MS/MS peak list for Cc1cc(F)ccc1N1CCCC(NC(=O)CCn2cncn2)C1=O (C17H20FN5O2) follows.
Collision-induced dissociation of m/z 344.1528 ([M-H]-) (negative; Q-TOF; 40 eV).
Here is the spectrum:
{"ions": [[275.1174, 2], [204.0827, 3], [191.0999, 3], [150.0710, 5], [134.0394, 5], [124.0556, 10], [110.0600, 4], [68.0262, 100]]}
